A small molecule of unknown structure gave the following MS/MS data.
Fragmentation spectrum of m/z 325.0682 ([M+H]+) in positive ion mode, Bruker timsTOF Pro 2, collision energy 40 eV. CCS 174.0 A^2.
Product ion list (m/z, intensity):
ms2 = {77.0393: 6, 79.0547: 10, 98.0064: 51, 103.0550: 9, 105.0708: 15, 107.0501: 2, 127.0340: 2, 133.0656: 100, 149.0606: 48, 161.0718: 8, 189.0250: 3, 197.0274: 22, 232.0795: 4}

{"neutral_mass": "324.0602", "precursor_ion": "C14H17N2O3S2+", "fragments": "197.0274 C9H9O3S+, 133.0656 C9H9O+, 105.0708 C8H9+, 98.0064 C4H4NS+, 79.0547 C6H7+", "diagnostic_ions": "77.0393 = phenyl", "formula": "C14H16N2O3S2", "rdbe": "8", "groups": "sulfonamide; benzene ring; thiazole", "smiles": "n1ccsc1CN(C)S(=O)(=O)c1ccc2c(c1)CC(C)O2"}
